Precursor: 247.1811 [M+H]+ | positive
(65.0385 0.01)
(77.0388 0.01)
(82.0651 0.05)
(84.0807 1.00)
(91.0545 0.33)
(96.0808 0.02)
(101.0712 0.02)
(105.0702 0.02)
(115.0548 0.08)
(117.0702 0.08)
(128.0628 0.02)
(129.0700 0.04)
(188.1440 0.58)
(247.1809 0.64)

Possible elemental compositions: C12H23FN2O2 (-2.2 ppm), C15H22N2O (+2.5 ppm), C13H27O2P (-4.2 ppm), C14H27ClO (-5.0 ppm), C8H19FN8 (+8.7 ppm)
Elemental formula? C15H22N2O
Fragment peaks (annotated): 188.1440 C13H18N+, 129.0700 C10H9+, 117.0702 C9H9+, 115.0548 C9H7+, 91.0545 C7H7+, 84.0807 C5H10N+, 82.0651 C5H8N+
What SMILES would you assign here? CNC(=O)CN1CCCC1CCc1ccccc1
Instrument: Bruker timsTOF Pro 2
Which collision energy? stepped 20/40/60 eV
Collision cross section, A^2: 156.7
